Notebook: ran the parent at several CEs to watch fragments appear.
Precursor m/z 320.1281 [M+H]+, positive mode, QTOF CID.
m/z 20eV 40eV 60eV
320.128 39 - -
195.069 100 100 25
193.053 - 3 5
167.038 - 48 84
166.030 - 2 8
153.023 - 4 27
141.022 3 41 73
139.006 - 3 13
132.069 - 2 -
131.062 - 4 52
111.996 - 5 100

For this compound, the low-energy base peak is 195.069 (C10H12ClN2+) and the high-energy base peak is 111.996 (C5H3ClN+).
Write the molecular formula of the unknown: C15H18ClN5O. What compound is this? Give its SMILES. c1cc(N2CCCC(n3ccc(C(=O)NC)n3)C2)ncc1Cl.
